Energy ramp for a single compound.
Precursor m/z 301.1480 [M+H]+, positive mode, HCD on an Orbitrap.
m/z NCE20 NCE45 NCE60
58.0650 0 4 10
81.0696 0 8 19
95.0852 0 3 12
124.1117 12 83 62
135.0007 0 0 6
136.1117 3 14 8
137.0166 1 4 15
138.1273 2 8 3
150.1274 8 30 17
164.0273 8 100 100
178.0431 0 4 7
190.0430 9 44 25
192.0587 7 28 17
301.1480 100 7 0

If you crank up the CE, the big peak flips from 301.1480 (C16H21N4S+) to 164.0273 (C7H6N3S+).
- What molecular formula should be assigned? C16H20N4S
- Give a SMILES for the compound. c1cc2sc(N3CC(N4CC5CCCC5C4)C3)nc2cn1
